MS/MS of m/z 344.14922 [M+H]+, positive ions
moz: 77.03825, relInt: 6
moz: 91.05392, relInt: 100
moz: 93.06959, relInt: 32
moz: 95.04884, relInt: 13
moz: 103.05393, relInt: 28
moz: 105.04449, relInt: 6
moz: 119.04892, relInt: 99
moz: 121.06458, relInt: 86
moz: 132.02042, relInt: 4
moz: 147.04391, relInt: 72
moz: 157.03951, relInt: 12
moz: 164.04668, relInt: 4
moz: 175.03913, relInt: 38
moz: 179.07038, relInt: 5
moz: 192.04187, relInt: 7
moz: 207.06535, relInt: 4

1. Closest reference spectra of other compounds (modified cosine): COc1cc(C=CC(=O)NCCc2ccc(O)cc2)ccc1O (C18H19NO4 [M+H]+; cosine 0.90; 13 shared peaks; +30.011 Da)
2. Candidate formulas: C19H21NO5 (-0.1 ppm), C11H25N3O7S (+1.8 ppm), C12H19ClFN9 (-4.8 ppm), C9H23Cl2N9O (+4.9 ppm); 26 CHNOPSFCl formulas within 5 ppm
3. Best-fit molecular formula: C19H21NO5
4. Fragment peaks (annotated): 175.03913 C10H7O3+; 147.04391 C9H7O2+; 121.06458 C8H9O+; 119.04892 C8H7O+; 91.05392 C7H7+
5. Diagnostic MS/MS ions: 147.04391 = coumaroyl acylium; 91.05392 = benzyl/tropylium; 77.03825 = phenyl
6. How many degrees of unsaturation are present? 10
7. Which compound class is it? Phenylpropanoids and polyketides > Cinnamic acids and derivatives
8. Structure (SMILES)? COc1cc(C=CC(=O)NCCc2ccc(O)cc2)cc(OC)c1O
9. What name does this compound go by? N-Trans-Sinapoyltyramine
10. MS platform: Orbitrap ID-X
11. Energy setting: NCE 60%
